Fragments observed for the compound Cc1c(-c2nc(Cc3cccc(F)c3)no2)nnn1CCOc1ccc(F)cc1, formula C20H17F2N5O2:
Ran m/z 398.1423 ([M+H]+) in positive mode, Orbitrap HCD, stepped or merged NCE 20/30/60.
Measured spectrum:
91.054/17 <C7H7+>
108.044/8
109.045/100 <C7H6F+>
111.060/15 <C7H8F+>
119.049/7 <C8H7O+>
139.055/47 <C8H8FO+>
180.082/16
192.082/14
220.077/9
235.088/7
266.094/11
398.143/8 <C20H18F2N5O2+>
